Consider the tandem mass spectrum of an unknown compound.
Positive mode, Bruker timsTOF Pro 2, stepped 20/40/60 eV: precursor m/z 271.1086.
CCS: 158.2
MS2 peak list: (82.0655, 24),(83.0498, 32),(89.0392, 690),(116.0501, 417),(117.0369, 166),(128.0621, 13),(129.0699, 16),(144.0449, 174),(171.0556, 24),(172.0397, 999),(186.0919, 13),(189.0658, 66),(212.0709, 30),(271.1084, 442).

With [M+H]+ as the ion type, we get M = 271.1086 - 1.0073 = 270.1013.
Against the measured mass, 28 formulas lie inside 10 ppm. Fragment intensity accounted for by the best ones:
C15H14N2O3 +3.3 ppm, 94%
C10H15ClN6O +6.4 ppm, 86%
C9H15N6O2P +7.1 ppm, 93%
C8H11FN8O2 +9.0 ppm, 94%
Coverage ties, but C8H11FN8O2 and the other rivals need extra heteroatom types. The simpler C15H14N2O3 is right (+3.3 ppm; RDBE 10).
Peak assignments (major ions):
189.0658 C10H9N2O2+, loss of C5H6O
172.0397 C10H6NO2+, loss of C5H9NO
144.0449 C9H6NO+, loss of C6H9NO2
116.0501 C8H6N+, loss of C7H9NO3
83.0498 C5H7O+, loss of C10H8N2O2
Cleaved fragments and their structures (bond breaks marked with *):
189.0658 *N(*)C(=O)c1ocnc1-c1ccccc1
172.0397 *C(=O)c1ocnc1-c1ccccc1
144.0449 *c1ocnc1-c1ccccc1
83.0498 *C1COCC(*)C1
What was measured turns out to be O=C(c1ocnc1-c1ccccc1)N1C2COCC1C2, i.e. C15H14N2O3.
